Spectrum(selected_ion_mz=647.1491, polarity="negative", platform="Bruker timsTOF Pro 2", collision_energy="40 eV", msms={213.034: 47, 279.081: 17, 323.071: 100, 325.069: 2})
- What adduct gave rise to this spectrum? [2M-H]-
- Monoisotopic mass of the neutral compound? 324.0780
- Molecular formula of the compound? C14H16N2O5S
- What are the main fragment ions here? 323.071 C14H15N2O5S-; 213.034 C8H9N2O3S-
- Identify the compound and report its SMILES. O=C(CNS(=O)(=O)c1ccc(C(=O)O)cc1)NC1C=CCC1
- Identity: 4-({[(cyclopent-2-en-1-yl)carbamoyl]methyl}sulfamoyl)benzoic acid
